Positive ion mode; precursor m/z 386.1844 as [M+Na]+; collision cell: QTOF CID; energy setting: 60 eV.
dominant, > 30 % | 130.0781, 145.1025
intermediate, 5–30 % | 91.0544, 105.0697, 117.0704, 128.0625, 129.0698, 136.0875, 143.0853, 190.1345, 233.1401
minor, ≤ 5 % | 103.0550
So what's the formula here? C22H25N3O2. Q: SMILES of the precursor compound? Cc1ccc2c(c1)C(NC(=O)c1cccc(C(=O)N3CCCC3)n1)CCC2.
